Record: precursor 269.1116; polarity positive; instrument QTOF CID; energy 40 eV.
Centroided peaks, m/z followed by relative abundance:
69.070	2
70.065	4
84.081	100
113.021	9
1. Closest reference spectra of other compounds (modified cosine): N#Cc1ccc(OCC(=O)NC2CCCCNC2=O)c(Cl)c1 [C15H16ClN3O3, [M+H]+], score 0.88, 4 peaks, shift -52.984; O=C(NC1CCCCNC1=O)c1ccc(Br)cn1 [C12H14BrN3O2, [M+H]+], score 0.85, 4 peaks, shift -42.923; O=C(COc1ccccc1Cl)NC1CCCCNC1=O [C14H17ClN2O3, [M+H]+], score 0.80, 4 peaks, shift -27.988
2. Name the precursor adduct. [M+H]+
3. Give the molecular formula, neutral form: C10H15F3N2O3
4. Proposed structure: O=C(COCC(F)(F)F)NC1CCCCNC1=O
5. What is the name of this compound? N-(2-oxoazepan-3-yl)-2-(2,2,2-trifluoroethoxy)acetamide
